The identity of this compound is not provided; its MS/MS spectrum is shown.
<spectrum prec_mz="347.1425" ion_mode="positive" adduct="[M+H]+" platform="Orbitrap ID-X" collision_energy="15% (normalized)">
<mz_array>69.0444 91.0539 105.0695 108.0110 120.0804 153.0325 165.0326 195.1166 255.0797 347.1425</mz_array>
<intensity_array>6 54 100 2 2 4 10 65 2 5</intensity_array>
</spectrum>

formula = C18H22N2O3S
smiles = Cc1ccc(CNC(=O)CN(Cc2ccccc2)S(C)(=O)=O)cc1
